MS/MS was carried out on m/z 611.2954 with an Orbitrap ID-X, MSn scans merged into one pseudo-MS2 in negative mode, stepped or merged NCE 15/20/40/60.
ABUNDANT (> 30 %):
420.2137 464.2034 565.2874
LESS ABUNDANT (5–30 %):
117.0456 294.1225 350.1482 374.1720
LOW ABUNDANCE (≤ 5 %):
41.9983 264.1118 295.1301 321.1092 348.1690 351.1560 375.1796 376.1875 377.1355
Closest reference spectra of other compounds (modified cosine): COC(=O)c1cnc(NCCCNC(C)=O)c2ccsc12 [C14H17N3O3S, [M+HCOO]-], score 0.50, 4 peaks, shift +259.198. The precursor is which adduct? [M+HCOO]-. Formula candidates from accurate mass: C28H38N8O5 (+1.2 ppm), C25H51Cl2F2N2O3P (-1.8 ppm), C26H45F6O4P (+2.2 ppm), C23H47ClN8O2S2 (+3.5 ppm), C24H46ClF3N2O7 (+4.6 ppm); 164 CHNOPSFCl formulas within 5 ppm. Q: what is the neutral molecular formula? C28H38N8O5. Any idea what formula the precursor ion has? C29H39N8O7-. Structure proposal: CC1CN(C(=O)Nc2ccc(-c3nc(N4CCOCC4)c4cnn(CCCCCCC(=O)NO)c4n3)cc2)CCO1. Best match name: HDACs/mTOR Inhibitor 1.
